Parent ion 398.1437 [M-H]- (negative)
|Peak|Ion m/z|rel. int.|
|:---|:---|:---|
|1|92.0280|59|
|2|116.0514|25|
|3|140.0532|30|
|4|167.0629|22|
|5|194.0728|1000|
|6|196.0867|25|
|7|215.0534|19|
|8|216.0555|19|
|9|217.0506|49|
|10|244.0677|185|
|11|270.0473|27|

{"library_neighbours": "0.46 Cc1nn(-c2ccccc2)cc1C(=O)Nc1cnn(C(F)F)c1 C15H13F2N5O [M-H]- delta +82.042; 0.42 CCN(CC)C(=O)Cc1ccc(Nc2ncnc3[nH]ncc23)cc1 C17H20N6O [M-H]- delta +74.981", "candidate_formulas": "C20H19F2N5O2 (+0.7 ppm), C14H22ClN9O3 (-6.1 ppm), C18H27ClN3O3P (+7.8 ppm), C19H21N5O5 (-8.2 ppm), C14H26FN3O7S (+8.6 ppm); 113 CHNOPSFCl formulas within 10 ppm", "formula": "C20H19F2N5O2", "smiles": "O=C1CC(CNC(=O)c2cnn3c(C(F)F)cc(-c4ccccc4)nc23)CCN1", "instrument": "Bruker timsTOF Pro 2", "collision_energy": "60 eV", "ccs": "193.4"}
